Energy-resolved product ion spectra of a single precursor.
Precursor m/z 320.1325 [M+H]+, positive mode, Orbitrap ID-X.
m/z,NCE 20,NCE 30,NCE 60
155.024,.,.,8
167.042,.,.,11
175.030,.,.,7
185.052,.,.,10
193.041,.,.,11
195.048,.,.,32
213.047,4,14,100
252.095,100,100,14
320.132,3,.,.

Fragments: 252.095 C12H12F2N3O+; 167.042 C8H5F2N2+
Formula: C15H15F2N5O
Smiles: CN(CCn1cccn1)C(=O)c1cccc2[nH]c(C(F)F)nc12
